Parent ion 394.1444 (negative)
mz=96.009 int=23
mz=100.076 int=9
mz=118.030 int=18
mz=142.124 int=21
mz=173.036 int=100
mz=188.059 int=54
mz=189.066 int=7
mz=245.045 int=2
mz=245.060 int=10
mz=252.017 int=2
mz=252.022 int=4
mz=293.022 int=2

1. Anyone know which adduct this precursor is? [M-H]-
2. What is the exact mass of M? 395.1515
3. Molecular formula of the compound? C18H25N3O5S
4. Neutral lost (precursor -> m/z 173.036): C9H19NO3S
5. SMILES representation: c1ccc(-c2noc(CS(=O)(=O)CC(=O)N(C(C)C)C(C)C)n2)cc1OC
6. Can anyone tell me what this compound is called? 2-{[3-(3-methoxyphenyl)-1,2,4-oxadiazol-5-yl]methanesulfonyl}-N,N-bis(propan-2-yl)acetamide
7. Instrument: Bruker timsTOF Pro 2
8. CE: 40 eV
9. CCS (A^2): 193.6
